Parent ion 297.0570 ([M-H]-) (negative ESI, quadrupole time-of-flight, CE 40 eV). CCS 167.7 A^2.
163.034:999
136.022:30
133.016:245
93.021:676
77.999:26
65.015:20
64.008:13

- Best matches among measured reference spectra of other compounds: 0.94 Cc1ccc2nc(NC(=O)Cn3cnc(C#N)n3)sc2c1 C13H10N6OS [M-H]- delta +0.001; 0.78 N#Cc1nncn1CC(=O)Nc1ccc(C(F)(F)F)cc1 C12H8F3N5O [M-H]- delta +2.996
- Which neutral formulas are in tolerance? C10H19O6PS (+0.9 ppm), C9H12F6O4 (+1.0 ppm), C13H10N6OS (+2.0 ppm), C18H7FN4 (-4.0 ppm), C8H10F4N6S (+6.4 ppm); 60 CHNOPSFCl formulas within 10 ppm
- Which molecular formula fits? C13H10N6OS
- For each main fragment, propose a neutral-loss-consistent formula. 163.034 C8H7N2S-; 136.022 C7H6NS-; 133.016 C5HN4O-; 93.021 C3HN4-
- Seeing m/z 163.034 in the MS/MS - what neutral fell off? C5H2N4O
- 2D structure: Cc1cccc2sc(NC(=O)Cn3cnc(C#N)n3)nc12
